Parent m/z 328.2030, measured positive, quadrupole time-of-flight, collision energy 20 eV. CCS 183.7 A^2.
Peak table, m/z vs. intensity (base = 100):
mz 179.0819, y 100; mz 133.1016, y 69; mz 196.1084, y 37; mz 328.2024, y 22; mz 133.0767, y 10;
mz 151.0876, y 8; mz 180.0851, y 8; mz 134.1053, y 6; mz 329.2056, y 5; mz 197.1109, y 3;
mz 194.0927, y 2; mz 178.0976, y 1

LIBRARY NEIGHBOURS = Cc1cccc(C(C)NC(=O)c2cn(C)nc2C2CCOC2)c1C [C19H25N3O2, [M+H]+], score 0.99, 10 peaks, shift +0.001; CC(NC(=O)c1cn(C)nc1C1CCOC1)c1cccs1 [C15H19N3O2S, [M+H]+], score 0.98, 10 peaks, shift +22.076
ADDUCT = [M+H]+
NEUTRAL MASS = 327.1947
CANDIDATE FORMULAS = C11H27ClFN7O (+2.3 ppm), C19H25N3O2 (+3.2 ppm), C16H29N3O2S (-7.1 ppm); 27 CHNOPSFCl formulas within 10 ppm
FORMULA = C19H25N3O2
SMILES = Cc1cc(C)cc(C(C)NC(=O)c2cn(C)nc2C2CCOC2)c1
